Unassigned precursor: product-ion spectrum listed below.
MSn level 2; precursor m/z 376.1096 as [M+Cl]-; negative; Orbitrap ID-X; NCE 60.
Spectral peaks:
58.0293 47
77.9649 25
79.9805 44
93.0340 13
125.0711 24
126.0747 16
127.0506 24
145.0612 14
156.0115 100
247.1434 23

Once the [M+Cl]- adduct is accounted for, M = 376.1096 - 34.9694 = 341.1402 Da.
Accurate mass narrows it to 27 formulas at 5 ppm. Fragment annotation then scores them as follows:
C10H24ClN7O2S +0.4 ppm, 57%
C9H24N7O3PS +0.9 ppm, 95%
C15H23N3O4S -2.1 ppm, 95%
C13H17F2N7O2 -2.9 ppm, 70%
C14H26F2NO2PS +3.5 ppm, 74%
Result: C15H23N3O4S (-2.1 ppm, RDBE 6). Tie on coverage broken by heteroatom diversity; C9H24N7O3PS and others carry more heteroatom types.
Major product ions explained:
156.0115 C6H6NO2S-, loss of C9H17ClN2O2
125.0711 C6H9N2O-, loss of C9H14ClNO3S
79.9805 H2NO2S-, loss of C15H21ClN2O2
77.9649 NO2S-, loss of C15H23ClN2O2
58.0293 C2H4NO-, loss of C13H19ClN2O3S
Candidate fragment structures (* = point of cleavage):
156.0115 *c1ccc(S(N)(=O)=O)cc1*
125.0711 *C(=O)NCC1CCCN1*
79.9805 *S(N)(=O)=O
77.9649 *S(N)(=O)=O
Compound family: Benzenoids > Benzene and substituted derivatives > Benzenesulfonamides
Result: Levosulpiride | C15H23N3O4S | CCN1CCCC1CNC(=O)c1cc(S(N)(=O)=O)ccc1OC
The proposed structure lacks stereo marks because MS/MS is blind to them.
